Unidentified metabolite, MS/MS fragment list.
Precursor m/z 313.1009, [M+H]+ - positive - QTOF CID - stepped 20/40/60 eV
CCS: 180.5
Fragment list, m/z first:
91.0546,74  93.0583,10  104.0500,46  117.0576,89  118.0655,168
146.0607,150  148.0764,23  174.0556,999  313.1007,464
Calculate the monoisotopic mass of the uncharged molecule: 312.0932
Formula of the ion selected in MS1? C17H17N2O2S+
Which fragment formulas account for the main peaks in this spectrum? 174.0556 C10H8NO2+, 146.0607 C9H8NO+, 118.0655 C8H8N+
Calculated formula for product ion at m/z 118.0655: C8H8N+
Neutral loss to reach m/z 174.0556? C7H9NS
Substructure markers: 91.0546 = benzyl/tropylium
Give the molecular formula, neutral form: C17H16N2O2S
Double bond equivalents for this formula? 11
Groups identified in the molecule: amide, lactam, thioether, benzene ring
Structure, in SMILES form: CSc1cccc(NC(=O)c2ccc3c(c2)CCC(=O)N3)c1
State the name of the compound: N-[3-(methylsulfanyl)phenyl]-2-oxo-1,2,3,4-tetrahydroquinoline-6-carboxamide
